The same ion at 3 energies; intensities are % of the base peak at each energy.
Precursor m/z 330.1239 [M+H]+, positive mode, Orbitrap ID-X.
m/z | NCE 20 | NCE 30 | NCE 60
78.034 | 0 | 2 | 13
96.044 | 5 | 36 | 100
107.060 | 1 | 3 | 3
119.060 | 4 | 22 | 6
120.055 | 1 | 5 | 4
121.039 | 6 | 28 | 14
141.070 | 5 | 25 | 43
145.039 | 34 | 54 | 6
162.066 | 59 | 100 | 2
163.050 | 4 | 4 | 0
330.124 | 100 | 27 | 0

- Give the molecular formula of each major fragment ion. 162.066 C8H8N3O+; 145.039 C8H5N2O+; 141.070 C11H9+; 119.060 C7H7N2+; 78.034 C5H4N+
- Identify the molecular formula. C20H15N3O2
- What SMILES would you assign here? O=C(Cc1cccc2ccccc12)Nc1cc(-c2ccccn2)no1
- Give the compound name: 2-(NAPHTHALEN-1-YL)-N-[3-(PYRIDIN-2-YL)-1,2-OXAZOL-5-YL]ACETAMIDE
